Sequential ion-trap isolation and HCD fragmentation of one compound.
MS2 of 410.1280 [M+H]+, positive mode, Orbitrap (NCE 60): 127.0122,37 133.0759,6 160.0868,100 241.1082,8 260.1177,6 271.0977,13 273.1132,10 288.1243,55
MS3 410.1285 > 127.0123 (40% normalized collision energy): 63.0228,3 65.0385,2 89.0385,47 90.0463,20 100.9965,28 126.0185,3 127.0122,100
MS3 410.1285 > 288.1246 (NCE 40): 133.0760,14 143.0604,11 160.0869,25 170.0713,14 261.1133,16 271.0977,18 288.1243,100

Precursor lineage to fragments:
C20H20N5O3S+ -(C3H6O3S)-> C17H14N5+
Formula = C20H19N5O3S
Smiles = CC(=O)N1N=C(c2ccccc2NS(C)(=O)=O)CC1c1cccc2nccnc12
